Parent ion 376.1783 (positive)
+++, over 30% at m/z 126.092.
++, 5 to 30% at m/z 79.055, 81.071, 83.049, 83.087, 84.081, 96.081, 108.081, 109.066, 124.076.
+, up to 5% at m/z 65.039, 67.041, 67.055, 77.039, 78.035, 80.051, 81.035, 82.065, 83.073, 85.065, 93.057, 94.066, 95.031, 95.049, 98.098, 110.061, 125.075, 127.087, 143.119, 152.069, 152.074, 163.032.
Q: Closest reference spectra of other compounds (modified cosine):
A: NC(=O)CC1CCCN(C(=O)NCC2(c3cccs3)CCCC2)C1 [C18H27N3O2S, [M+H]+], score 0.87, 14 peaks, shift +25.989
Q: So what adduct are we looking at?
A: [M+H]+
Q: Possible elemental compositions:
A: C18H22FN5O3 (+0.9 ppm), C11H28ClFN7O2P (-1.2 ppm), C15H29ClF3N3S (-3.4 ppm), C13H28F2N3O5P (-6.5 ppm); 72 CHNOPSFCl formulas within 10 ppm
Q: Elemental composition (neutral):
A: C18H22FN5O3
Q: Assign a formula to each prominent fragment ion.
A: 126.092 C7H12NO+; 124.076 C7H10NO+; 84.081 C5H10N+; 81.071 C6H9+; 79.055 C6H7+
Q: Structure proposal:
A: CC(NC(=O)N1CCCC(CC(N)=O)C1)c1nc(-c2cccc(F)c2)no1
Q: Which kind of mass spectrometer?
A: Bruker timsTOF Pro 2
Q: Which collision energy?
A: 60 eV
Q: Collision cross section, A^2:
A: 188.7
